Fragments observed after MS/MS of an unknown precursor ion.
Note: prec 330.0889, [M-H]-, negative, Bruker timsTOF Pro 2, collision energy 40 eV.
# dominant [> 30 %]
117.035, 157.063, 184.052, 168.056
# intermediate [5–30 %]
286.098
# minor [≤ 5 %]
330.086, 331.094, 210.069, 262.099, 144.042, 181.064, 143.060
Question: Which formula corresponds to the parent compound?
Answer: C19H13N3O3
Question: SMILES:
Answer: O=C(Nc1ccc(-c2ncc[nH]2)cc1)c1cc2ccccc2oc1=O
